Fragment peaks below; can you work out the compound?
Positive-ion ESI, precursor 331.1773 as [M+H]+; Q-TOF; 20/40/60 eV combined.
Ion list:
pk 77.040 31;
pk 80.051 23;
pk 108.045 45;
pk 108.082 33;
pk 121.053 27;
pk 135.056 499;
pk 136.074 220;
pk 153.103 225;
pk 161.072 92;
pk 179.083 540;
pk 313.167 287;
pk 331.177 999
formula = C17H22N4O3
smiles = c1(C(=O)NCCc2ccc(OC)nc2)n[nH]c2c1CC(C)OC2C
name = rac-(5R,7S)-N-[2-(6-methoxypyridin-3-yl)ethyl]-5,7-dimethyl-1H,4H,5H,7H-pyrano[3,4-c]pyrazole-3-carboxamide
